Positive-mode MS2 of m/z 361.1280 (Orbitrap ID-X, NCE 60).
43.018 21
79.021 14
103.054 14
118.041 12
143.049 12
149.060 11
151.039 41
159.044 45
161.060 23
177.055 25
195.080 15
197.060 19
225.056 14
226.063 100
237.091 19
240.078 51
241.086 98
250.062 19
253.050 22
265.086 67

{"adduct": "[M+H]+", "formula": "C19H20O7", "fragments": "265.086 C17H13O3+, 241.086 C15H13O3+, 226.063 C14H10O3+", "class": "Organoheterocyclic compounds / Benzofurans", "groups": "ester, ketone, phenol, alcohol, methoxy, benzene ring", "smiles": "COC(=O)C1C(CC(C)=O)C=CC(O)C12Oc1cc(C)cc(O)c1C2=O"}
